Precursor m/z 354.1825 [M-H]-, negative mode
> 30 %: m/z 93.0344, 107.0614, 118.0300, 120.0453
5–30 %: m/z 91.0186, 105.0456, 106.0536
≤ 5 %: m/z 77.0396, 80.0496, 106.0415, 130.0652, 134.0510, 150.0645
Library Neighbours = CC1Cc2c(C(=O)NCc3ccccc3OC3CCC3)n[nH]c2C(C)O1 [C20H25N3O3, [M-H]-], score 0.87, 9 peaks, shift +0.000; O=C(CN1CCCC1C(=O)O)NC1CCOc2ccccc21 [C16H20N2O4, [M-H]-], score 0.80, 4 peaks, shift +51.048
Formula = C20H25N3O3
Smiles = CC1Cc2c(C(=O)NCc3ccccc3OCC3CC3)n[nH]c2C(C)O1
Instrument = Bruker timsTOF Pro 2
Collision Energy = 60 eV
Ccs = 191.8
